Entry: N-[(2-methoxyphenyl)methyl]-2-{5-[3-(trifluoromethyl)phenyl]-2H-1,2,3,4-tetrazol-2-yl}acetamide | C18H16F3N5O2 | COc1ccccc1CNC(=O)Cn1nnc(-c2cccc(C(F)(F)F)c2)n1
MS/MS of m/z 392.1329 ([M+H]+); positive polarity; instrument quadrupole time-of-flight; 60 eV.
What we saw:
* 91.0543 -> 100
* 121.0642 -> 11
* 93.0691 -> 5
Collision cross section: 193.3
